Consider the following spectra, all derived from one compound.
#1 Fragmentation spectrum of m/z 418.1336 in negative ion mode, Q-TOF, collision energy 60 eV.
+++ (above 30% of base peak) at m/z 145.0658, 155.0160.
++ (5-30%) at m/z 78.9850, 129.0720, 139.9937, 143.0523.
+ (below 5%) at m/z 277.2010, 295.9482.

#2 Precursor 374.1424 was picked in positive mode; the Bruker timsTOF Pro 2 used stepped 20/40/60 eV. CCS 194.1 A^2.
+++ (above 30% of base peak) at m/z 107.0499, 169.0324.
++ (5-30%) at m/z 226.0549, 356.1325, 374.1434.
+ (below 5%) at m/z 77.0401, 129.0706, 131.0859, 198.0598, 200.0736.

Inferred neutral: 373.1354 from 418.1336 as [M+HCOO]-; 373.1351 from 374.1424 as [M+H]+
Question: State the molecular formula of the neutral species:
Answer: C20H23NO4S
Question: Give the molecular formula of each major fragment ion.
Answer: from the [M+H]+ precursor, 356.1325 C20H22NO3S+; 226.0549 C10H12NO3S+; 169.0324 C8H9O2S+; 77.0401 C6H5+
Question: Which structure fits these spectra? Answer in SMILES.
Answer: CN(Cc1ccc(S(C)(=O)=O)cc1)C(=O)C1(O)CCc2ccccc2C1
